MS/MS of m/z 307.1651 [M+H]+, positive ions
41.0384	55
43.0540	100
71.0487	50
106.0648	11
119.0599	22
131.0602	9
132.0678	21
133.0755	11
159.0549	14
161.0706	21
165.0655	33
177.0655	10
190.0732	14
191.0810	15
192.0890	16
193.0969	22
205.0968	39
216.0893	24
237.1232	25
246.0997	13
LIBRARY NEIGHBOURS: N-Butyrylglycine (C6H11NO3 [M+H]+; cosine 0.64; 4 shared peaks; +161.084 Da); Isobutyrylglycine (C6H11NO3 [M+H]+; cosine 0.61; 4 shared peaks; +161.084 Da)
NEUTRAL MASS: 306.1580
FORMULA: C16H22N2O4
FRAGMENTS: 237.1232 C12H17N2O3+; 216.0893 C12H12N2O2+; 205.0968 C11H13N2O2+; 165.0655 C8H9N2O2+; 119.0599 C7H7N2+; 71.0487 C4H7O+; 43.0540 C3H7+; 41.0384 C3H5+
SMILES: CCCC(=O)Nc1cc(C(=O)OC)ccc1N1CCOCC1
INSTRUMENT: Orbitrap ID-X
COLLISION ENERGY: NCE 60
